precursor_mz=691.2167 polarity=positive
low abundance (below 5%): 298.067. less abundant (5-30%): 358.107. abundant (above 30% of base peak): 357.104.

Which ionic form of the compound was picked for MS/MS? [2M+Na]+. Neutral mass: 334.1140. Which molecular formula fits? C14H17F3N2O4. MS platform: Bruker timsTOF Pro 2. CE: stepped 20/40/60 eV. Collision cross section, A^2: 241.6.
